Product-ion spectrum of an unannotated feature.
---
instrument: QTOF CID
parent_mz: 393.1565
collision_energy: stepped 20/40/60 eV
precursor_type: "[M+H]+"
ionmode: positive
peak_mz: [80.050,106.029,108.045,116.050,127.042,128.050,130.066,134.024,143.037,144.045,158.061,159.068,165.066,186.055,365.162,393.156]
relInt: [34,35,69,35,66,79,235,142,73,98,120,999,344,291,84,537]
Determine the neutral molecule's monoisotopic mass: 392.1485. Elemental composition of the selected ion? C21H21N4O4+. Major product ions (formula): 186.055 C11H8NO2+, 165.066 C8H9N2O2+, 130.066 C9H8N+. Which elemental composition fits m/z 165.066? C8H9N2O2+. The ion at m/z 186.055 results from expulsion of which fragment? C10H13N3O2. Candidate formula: C21H20N4O4. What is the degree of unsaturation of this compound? 14. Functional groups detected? amide, methoxy, benzene ring, pyridine, pyrrolidine. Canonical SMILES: CNC(=O)c1ncoc1C1C2CC1N(C(=O)c1cc(OC)nc3ccccc13)C2.
